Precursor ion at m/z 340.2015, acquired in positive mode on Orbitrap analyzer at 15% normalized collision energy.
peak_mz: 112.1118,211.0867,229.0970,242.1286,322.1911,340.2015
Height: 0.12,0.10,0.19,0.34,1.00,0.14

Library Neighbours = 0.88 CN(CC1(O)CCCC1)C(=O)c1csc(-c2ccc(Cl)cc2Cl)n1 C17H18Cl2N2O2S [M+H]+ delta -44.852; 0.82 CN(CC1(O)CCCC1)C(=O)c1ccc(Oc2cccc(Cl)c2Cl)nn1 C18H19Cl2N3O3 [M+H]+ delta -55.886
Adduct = [M+H]+
Candidate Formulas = C10H23F2N9O2 (-0.2 ppm), C17H29ClF3N (+0.5 ppm), C12H29N5O4S (+0.6 ppm), C20H25N3O2 (-1.3 ppm), C13H30FN5S2 (+4.6 ppm); 14 CHNOPSFCl formulas within 5 ppm
Formula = C20H25N3O2
Precursor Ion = C20H26N3O2+
Fragments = 322.1911 C20H24N3O+; 242.1286 C14H16N3O+; 229.0970 C13H13N2O2+; 211.0867 C13H11N2O+; 112.1118 C7H14N+
Smiles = CN(CC1(O)CCCC1)C(=O)c1nn(-c2ccccc2)c2c1CCC2
